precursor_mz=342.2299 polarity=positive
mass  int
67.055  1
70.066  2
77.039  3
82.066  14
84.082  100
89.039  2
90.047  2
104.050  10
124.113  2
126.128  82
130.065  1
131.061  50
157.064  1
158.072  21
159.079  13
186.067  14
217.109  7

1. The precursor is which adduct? [M+H]+
2. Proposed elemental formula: C19H27N5O
3. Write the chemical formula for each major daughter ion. 186.067 C10H8N3O+; 158.072 C9H8N3+; 126.128 C8H16N+; 84.082 C5H10N+; 82.066 C5H8N+
4. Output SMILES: CC(C)N1CCC(N(C)C(=O)Cc2ccc(-n3cnnc3)cc2)CC1
5. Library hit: N-methyl-N-[1-(propan-2-yl)piperidin-4-yl]-2-[4-(4H-1,2,4-triazol-4-yl)phenyl]acetamide
6. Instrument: Bruker timsTOF Pro 2
7. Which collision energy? 60 eV
